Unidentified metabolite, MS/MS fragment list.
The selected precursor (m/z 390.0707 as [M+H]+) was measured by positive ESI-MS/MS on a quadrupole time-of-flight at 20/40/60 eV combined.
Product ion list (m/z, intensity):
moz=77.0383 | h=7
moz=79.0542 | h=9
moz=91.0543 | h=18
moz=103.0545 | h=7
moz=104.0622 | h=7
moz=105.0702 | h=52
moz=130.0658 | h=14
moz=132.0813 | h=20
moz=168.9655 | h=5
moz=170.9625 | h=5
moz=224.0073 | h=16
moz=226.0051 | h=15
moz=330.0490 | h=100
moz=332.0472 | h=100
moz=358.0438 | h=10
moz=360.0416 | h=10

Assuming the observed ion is [M+H]+, M is 390.0707 - 1.0073 = 389.0634 Da.
Elemental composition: C19H20BrNO3, +2.0 ppm, RDBE 10.
MS2 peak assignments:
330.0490 C17H17BrNO+, loss of C2H4O2
224.0073 C10H11BrN+, loss of C9H10O3
132.0813 C9H10N+, loss of C10H11BrO3
105.0702 C8H9+, loss of C11H12BrNO3
91.0543 C7H7+, loss of C12H14BrNO3; benzyl/tropylium
Note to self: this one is COC(C(=O)N1CCOC(c2ccc(Br)cc2)C1)c1ccccc1, C19H20BrNO3.
